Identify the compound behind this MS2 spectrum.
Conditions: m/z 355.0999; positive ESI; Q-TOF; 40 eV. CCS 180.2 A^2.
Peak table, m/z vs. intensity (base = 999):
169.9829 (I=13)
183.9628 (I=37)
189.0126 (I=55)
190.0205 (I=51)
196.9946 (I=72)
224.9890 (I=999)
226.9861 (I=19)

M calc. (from [M+H]+): 355.0999 - 1.0073 = 354.0926 Da
Formula: C15H19ClN4O2S, +2.5 ppm, RDBE 8 (one of 115 candidates at 10 ppm).
My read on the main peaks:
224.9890 C9H6ClN2OS+, loss of C6H14N2O
196.9946 C8H6ClN2S+, loss of C7H14N2O2
189.0126 C9H5N2OS+, loss of C6H15ClN2O
The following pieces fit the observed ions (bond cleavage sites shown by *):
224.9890 *C(=O)c1cn(C)nc1-c1ccc(Cl)s1
196.9946 *c1cn(C)nc1-c1ccc(Cl)s1
189.0126 *C(=O)c1cn(C)nc1-c1ccc(*)s1
Final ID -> Cn1cc(C(=O)N2CCN(CCO)CC2)c(-c2ccc(Cl)s2)n1 | C15H19ClN4O2S
